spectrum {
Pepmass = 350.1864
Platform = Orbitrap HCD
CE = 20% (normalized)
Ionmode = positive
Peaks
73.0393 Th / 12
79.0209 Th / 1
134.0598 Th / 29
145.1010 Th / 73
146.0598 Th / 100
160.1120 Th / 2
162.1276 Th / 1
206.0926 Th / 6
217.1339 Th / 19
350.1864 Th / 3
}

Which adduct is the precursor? [M+H]+. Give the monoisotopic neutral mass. 349.1790. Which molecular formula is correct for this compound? C21H23N3O2. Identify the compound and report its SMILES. O=C1Cc2cc(CNC(=O)NC3CCCCc4ccccc43)ccc2N1.
